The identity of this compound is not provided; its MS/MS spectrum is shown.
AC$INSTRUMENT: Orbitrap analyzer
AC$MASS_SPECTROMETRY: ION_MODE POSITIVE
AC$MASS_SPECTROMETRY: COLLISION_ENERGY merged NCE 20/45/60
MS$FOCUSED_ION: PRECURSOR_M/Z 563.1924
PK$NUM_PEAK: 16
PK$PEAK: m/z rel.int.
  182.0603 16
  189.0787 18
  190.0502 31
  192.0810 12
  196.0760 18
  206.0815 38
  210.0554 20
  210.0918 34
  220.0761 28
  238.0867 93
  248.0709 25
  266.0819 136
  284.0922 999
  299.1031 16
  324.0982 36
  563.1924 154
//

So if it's [M+H]+, the molecule itself is 563.1924 - 1.0073 = 562.1851 Da.
5 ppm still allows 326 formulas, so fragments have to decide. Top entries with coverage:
C15H29F6N8O6P -0.1 ppm, 100%
C32H26N4O6 -0.2 ppm, 100%
C22H24F2N10O6 +0.5 ppm, 100%
Equal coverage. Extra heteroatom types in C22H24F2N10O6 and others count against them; C32H26N4O6 stands (-0.2 ppm, RDBE 22).
Fragment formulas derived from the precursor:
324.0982 C17H14N3O4+, loss of C15H13NO2
266.0819 C16H12NO3+, loss of C16H15N3O3
238.0867 C15H12NO2+, loss of C17H15N3O4
210.0918 C14H12NO+, loss of C18H15N3O5
206.0815 C11H12NO3+, loss of C21H15N3O3
With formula C32H26N4O6, the structure that explains the spectrum is COc1cc2nccc(Oc3ccc(NC(=O)c4cc5c(n(-c6ccccc6)c4=O)CCCC5=O)nc3)c2cc1OC.
